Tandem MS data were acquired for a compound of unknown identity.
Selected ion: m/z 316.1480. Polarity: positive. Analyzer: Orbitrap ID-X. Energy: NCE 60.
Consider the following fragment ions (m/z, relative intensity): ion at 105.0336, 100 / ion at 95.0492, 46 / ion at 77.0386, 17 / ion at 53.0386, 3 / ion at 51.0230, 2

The [M+H]+ assignment implies a neutral mass of 316.1480 - 1.0073 = 315.1407 Da.
At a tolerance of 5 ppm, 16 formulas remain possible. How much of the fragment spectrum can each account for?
C17H21N3OS +0.6 ppm, 100%
C16H23ClFNO2 +1.9 ppm, 100%
C15H23FNO3P +2.4 ppm, 100%
C14H22FN3O2S -3.0 ppm, 100%
C14H19F2N3O3 +4.0 ppm, 100%
Fragment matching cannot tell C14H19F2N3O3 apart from C17H21N3OS; the correct formula is C17H21N3OS (+0.6 ppm, RDBE 9).
So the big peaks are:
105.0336 C7H5O+, loss of C10H17N3S; benzoyl
77.0386 C6H5+, loss of C11H17N3OS; phenyl
The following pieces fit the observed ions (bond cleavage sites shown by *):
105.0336 *C(=O)c1ccccc1
77.0386 *c1ccccc1
Spectrum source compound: CC(C)c1cnc(N2CCN(C(=O)c3ccccc3)CC2)s1, C17H21N3OS.
